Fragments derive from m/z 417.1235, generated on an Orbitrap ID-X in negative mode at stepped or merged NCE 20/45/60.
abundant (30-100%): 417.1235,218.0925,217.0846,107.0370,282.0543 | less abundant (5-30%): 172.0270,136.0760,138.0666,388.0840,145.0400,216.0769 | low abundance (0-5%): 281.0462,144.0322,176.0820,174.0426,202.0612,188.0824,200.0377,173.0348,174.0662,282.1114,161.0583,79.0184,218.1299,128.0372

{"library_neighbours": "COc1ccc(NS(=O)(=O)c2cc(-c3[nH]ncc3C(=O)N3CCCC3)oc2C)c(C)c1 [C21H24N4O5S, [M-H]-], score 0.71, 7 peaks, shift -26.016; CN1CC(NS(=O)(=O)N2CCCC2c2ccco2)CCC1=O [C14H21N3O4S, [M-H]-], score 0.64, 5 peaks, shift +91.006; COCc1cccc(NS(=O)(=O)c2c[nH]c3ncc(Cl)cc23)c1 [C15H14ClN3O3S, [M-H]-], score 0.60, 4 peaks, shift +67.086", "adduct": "[M-H]-", "formula": "C19H22N4O5S", "fragments": "388.0840 C17H16N4O5S-; 282.0543 C11H12N3O4S-; 218.0925 C11H12N3O2-; 138.0666 C6H8N3O-; 136.0760 C8H10NO-", "smiles": "CCOc1ccc(NS(=O)(=O)c2cc(-c3[nH]ncc3C(=O)N(C)C)oc2C)cc1", "name": "5-{4-[(4-ETHOXYPHENYL)SULFAMOYL]-5-METHYLFURAN-2-YL}-N,N-DIMETHYL-1H-PYRAZOLE-4-CARBOXAMIDE"}
